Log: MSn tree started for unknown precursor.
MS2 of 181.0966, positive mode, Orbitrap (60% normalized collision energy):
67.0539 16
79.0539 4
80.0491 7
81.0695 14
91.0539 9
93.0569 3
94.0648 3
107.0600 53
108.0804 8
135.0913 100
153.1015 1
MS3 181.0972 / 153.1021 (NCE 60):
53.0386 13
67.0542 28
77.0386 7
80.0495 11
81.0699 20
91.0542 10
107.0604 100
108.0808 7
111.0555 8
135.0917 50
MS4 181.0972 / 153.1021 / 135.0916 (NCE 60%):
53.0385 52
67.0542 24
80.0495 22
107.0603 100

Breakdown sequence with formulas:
C9H13N2O2+, minus CO gives C8H13N2O+, minus H2O gives C8H11N2+
Q: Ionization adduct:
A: [M+H]+
Q: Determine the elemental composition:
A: C9H12N2O2
Q: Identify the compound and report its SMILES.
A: O=C(O)Cc1n[nH]c2c1CCCC2
